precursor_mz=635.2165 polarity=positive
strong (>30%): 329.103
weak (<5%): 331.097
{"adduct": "[2M+Na]+", "neutral_mass": "306.1135", "formula": "C16H19ClN2O2", "precursor_ion": "C32H38Cl2N4NaO4+", "instrument": "Bruker timsTOF Pro 2", "collision_energy": "20 eV", "ccs": "238.2"}
